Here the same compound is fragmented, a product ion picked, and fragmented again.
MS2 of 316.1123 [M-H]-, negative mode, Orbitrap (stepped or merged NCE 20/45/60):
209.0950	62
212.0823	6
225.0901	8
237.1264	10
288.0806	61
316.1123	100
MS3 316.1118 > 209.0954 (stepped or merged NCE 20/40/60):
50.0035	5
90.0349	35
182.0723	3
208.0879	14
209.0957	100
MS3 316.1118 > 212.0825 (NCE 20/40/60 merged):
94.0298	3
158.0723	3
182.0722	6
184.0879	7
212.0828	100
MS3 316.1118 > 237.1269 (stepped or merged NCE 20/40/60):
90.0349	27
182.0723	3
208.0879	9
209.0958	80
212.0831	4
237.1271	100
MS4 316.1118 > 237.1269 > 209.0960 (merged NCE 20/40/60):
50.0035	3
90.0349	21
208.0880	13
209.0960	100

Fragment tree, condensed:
C16H18N3O2S- -(C3H7O2S)-> C13H11N3-
C16H18N3O2S- -(CH3O2S)-> C15H15N3- -(C2H4)-> C13H11N3-
1. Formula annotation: C16H19N3O2S
2. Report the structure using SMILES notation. Cc1nc(Nc2ccc(S(C)(=O)=O)cc2)cc(C2CCC2)n1
